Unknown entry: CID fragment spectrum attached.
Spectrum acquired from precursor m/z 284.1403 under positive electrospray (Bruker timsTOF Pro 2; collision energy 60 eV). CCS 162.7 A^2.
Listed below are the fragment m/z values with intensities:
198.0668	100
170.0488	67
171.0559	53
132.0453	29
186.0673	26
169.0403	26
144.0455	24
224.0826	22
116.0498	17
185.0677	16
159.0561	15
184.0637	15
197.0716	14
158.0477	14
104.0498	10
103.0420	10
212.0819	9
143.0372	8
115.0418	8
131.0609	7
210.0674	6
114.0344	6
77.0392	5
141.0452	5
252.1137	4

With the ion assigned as [M+H]+, the free molecule has mass 284.1403 - 1.0073 = 283.1330.
Against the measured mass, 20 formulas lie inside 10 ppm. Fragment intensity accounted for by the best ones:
C7H19FN7O2P +3.0 ppm, 74%
C16H17N3O2 +3.3 ppm, 97%
C8H21N5O4S +5.6 ppm, 75%
C11H18ClN7 +6.4 ppm, 92%
C9H14FN9O +8.8 ppm, 83%
C16H17N3O2 explains m/z 252.1137 as C15H14N3O+, a fragment for which C11H18ClN7 has no subformula.
In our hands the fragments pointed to C16H17N3O2: +3.3 ppm, RDBE 10.
Consistent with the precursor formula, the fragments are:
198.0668 C11H8N3O+, loss of C5H10O
186.0673 C10H8N3O+, loss of C6H10O
171.0559 C10H7N2O+, loss of C6H11NO
170.0488 C10H6N2O+, loss of C6H12NO
169.0403 C10H5N2O+, loss of C6H13NO
For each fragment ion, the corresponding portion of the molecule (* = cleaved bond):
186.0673 *N(*)c1ncnc2c1oc1ccccc12
171.0559 *c1ncnc2c1oc1ccccc12
170.0488 *c1ncnc2c1oc1ccccc12
169.0403 *c1ncnc2c1oc1ccccc12
Compound: OCC1CCCN(c2ncnc3c2oc2ccccc23)C1; Formula: C16H17N3O2
